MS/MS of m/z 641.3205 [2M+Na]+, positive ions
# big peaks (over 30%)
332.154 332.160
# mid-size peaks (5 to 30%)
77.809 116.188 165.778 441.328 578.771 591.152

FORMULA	C13H22F3N3O2
INSTRUMENT	Bruker timsTOF Pro 2
COLLISION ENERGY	40 eV
CCS	226.7
